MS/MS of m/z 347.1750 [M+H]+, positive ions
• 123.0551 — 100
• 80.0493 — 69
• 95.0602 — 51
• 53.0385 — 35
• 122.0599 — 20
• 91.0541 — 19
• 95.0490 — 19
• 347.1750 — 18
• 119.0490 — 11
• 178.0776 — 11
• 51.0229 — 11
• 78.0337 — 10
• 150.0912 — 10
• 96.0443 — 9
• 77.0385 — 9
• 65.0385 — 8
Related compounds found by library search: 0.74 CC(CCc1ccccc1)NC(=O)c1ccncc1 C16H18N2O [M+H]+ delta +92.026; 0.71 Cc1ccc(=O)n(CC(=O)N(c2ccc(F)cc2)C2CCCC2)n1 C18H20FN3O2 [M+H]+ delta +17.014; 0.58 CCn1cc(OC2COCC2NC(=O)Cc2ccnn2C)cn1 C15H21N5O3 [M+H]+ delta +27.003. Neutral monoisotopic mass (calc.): 346.1681. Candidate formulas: C22H22N2O2 (-1.2 ppm), C12H28F2N4OS2 (+1.3 ppm), C15H22N8S (-3.1 ppm), C9H27ClN8O2S (+3.2 ppm), C11H24F2N4O6 (+3.8 ppm); 25 CHNOPSFCl formulas within 5 ppm. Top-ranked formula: C22H22N2O2. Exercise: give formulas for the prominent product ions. 123.0551 C6H7N2O+, 95.0602 C5H7N2+, 80.0493 C5H6N+. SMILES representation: CCOc1ccc(C(Cc2ccccc2)NC(=O)c2ccncc2)cc1. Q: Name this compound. N-[1-(4-ethoxyphenyl)-2-phenylethyl]isonicotinamide. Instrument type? Orbitrap ID-X, MSn scans merged into one pseudo-MS2. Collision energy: stepped or merged NCE 20/30/40/60.
